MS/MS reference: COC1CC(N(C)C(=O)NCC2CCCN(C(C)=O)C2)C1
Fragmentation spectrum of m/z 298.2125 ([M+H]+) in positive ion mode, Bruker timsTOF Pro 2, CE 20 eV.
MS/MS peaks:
183.1134 999 C9H15N2O2+
116.1078 764 C6H14NO+
141.1028 104 C7H13N2O+
85.0657 81 C5H9O+
298.2134 65 C15H28N3O3+
84.0816 33 C5H10N+
142.0868 24 C7H12NO2+
